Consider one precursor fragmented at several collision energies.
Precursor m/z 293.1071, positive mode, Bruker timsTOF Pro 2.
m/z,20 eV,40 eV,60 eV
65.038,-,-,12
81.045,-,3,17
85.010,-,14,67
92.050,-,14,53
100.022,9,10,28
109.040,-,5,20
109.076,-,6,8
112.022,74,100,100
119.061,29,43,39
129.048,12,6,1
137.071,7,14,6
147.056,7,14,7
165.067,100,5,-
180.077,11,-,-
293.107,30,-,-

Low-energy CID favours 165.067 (C8H9N2O2+), whereas high-energy CID favours 112.022 (C5H6NS+).
Determine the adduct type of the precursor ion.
[M+H]+
Can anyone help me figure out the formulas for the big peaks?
180.077 C8H10N3O2+, 165.067 C8H9N2O2+, 147.056 C8H7N2O+, 137.071 C7H9N2O+, 129.048 C5H9N2S+, 119.061 C7H7N2+, 112.022 C5H6NS+, 109.040 C5H5N2O+
Which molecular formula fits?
C13H16N4O2S
Give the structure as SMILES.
Cc1ncsc1CNC(=O)c1c[nH]nc1C1CCOC1
